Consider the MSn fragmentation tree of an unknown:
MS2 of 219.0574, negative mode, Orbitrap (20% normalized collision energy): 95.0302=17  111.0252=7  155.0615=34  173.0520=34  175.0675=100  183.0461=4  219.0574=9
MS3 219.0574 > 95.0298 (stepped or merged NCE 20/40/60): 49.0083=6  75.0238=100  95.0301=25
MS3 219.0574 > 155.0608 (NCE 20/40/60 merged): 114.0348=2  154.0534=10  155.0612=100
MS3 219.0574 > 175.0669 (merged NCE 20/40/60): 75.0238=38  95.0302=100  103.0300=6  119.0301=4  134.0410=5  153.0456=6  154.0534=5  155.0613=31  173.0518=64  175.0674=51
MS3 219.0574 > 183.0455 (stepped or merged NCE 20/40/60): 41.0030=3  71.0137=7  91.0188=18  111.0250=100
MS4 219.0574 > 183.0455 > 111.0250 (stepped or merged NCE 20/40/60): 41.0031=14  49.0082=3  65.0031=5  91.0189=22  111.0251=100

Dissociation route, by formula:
C11H8FN2O2- -(C5H4N2O2)-> C6H4F-
C11H8FN2O2- -(CHFO2)-> C10H7N2-
C11H8FN2O2- -(CO2)-> C10H8FN2-
- Note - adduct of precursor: [M-H]-
- Formula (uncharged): C11H9FN2O2
- Structure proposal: Cn1cncc1-c1cc(F)ccc1C(=O)O
